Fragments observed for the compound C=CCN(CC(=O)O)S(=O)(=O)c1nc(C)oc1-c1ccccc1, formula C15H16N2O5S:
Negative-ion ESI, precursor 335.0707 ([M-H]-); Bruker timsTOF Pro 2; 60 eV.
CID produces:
- s (30-100%): 115.043, 116.051, 158.062
- w (0-5%): 117.035
